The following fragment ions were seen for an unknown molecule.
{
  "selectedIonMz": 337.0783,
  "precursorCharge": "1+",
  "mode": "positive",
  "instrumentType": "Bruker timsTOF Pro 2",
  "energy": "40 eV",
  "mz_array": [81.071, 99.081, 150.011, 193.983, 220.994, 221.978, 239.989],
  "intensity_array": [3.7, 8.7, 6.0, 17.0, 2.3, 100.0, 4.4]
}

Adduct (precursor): [M+H]+. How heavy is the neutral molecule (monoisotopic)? 336.0699. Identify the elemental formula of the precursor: C16H18ClN2O2S+. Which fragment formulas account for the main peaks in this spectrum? 221.978 C10H5ClNOS+, 193.983 C9H5ClNS+, 99.081 C6H11O+, 81.071 C6H9+. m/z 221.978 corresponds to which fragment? C10H5ClNOS+. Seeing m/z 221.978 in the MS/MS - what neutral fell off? C6H13NO. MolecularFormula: C16H17ClN2O2S. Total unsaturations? 9. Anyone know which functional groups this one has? amide; benzene ring; thiazole; aryl chloride. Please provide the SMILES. CC(NC(=O)c1csc(-c2ccc(Cl)cc2)n1)C1CCCO1.
